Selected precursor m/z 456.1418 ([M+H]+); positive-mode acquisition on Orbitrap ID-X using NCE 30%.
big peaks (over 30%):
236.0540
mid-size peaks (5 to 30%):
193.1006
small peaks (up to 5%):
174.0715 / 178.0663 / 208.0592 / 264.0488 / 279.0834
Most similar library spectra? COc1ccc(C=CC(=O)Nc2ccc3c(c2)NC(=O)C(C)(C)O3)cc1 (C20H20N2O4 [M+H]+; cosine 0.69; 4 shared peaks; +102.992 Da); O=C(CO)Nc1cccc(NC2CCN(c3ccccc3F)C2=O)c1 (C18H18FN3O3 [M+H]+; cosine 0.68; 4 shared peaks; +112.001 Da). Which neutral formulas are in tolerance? C20H26FN3O4S2 (-0.8 ppm), C20H21ClF3N5O2 (+2.1 ppm), C15H31Cl2NO10 (+4.4 ppm); 130 CHNOPSFCl formulas within 5 ppm. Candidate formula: C20H26FN3O4S2. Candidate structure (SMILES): CS(=O)(=O)NCC1CCCCN1C(=O)C1CSC2(c3ccc(F)cc3)CCC(=O)N12.
